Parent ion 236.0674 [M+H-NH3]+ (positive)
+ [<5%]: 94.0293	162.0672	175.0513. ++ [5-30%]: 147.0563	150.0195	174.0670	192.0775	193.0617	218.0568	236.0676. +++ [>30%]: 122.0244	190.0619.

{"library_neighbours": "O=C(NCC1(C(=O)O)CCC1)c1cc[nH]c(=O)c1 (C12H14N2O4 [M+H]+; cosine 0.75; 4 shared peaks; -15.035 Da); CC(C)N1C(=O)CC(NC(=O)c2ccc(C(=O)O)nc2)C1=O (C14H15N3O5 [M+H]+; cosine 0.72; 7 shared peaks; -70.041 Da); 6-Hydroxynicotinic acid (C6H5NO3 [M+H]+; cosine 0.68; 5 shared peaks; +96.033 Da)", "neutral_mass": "252.0859", "candidate_formulas": "C13H11F3N2 (-3.0 ppm), C10H12N4O4 (+3.2 ppm), C8H14F2N4OS (+4.1 ppm), C10H20O3S2 (+5.1 ppm), C11H13FN4S (+8.6 ppm); 17 CHNOPSFCl formulas within 10 ppm", "formula": "C10H12N4O4", "name": "6-{[2-(carbamoylamino)ethyl]carbamoyl}pyridine-2-carboxylic acid", "smiles": "O=C(O)c1cccc(C(=O)NCCNC(N)=O)n1", "instrument": "Bruker timsTOF Pro 2", "collision_energy": "20 eV"}
